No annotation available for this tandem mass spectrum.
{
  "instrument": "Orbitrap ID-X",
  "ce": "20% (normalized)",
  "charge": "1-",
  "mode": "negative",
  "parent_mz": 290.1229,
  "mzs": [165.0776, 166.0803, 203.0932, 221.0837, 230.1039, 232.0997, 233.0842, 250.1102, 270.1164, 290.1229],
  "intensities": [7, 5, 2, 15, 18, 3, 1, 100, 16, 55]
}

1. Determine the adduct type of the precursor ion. [M-H]-
2. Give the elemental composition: C11H16F3N5O
3. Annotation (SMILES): C1Cc2[nH]nc(C(=O)NC(CCN)C(F)(F)F)c2CN1
